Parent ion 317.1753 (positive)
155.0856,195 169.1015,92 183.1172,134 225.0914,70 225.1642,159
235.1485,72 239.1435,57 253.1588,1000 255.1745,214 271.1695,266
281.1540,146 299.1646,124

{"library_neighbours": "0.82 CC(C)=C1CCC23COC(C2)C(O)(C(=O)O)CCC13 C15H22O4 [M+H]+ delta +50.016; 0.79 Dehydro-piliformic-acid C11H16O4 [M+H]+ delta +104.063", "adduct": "[M+H]+", "neutral_mass": "316.1675", "candidate_formulas": "C11H26ClFN4O3 (+0.9 ppm), C19H24O4 (+1.8 ppm), C16H25FO5 (-1.8 ppm), C14H25ClN4O2 (+4.5 ppm); 14 CHNOPSFCl formulas within 5 ppm", "formula": "C19H24O4", "fragments": "299.1646 C19H23O3+; 281.1540 C19H21O2+; 271.1695 C18H23O2+; 255.1745 C18H23O+; 253.1588 C18H21O+; 225.1642 C17H21+; 183.1172 C14H15+; 155.0856 C12H11+", "rdbe": "8", "groups": "lactone, alcohol", "smiles": "C=CC1(C)C=C2C(=O)OC(=O)C3=C(CCCC3(C)C)C2(O)CC1", "instrument": "Orbitrap ID-X", "collision_energy": "NCE 30%"}
